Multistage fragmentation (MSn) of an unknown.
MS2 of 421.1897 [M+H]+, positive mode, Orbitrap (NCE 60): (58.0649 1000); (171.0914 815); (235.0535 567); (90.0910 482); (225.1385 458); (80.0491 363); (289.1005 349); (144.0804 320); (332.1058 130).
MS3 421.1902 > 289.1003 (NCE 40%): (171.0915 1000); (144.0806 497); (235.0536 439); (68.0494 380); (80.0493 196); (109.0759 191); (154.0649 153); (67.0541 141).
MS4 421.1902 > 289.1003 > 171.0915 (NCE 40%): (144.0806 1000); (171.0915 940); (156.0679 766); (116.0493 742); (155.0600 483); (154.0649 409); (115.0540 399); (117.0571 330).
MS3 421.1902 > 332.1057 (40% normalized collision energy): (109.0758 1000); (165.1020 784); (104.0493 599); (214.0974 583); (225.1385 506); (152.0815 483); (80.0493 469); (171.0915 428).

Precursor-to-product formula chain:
C20H29N4O4S+ -(C5H12N2O2)-> C15H17N2O2S+ -(C4H6O2S)-> C11H11N2+
C20H29N4O4S+ -(C4H11NO)-> C16H18N3O3S+
formula	C20H28N4O4S
smiles	COCCCNC(=O)NC1CCN(C2=NS(=O)(=O)C(c3ccccc3)=C2C)CC1
name	1-(3-METHOXYPROPYL)-3-[1-(4-METHYL-1,1-DIOXIDO-5-PHENYL-3-ISOTHIAZOLYL)-4-PIPERIDINYL]UREA
